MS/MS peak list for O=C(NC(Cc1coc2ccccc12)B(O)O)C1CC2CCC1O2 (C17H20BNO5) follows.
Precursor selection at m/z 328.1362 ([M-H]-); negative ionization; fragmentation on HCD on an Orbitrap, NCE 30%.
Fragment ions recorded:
Tall [> 30 %]: 42.999 / 310.125. Medium [5–30 %]: 187.056 / 328.135. Short [≤ 5 %]: 61.010.
